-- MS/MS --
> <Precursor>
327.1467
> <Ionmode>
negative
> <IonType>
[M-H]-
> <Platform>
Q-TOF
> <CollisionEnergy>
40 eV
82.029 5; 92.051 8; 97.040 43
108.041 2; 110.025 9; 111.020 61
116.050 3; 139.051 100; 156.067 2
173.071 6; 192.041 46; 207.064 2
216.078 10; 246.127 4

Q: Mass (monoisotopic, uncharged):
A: 328.1535
Q: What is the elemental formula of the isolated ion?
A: C17H19N4O3-
Q: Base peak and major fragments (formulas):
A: 192.041 C8H6N3O3-, 139.051 C6H7N2O2-, 111.020 C4H3N2O2-
Q: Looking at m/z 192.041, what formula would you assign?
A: C8H6N3O3-
Q: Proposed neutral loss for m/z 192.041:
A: C9H13N
Q: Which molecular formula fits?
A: C17H20N4O3
Q: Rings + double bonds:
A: 10
Q: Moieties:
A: lactam; urea; benzene ring
Q: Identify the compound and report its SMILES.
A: CCN(C(=O)Nc1cc(C)no1)C1CCN(c2ccccc2)C1=O
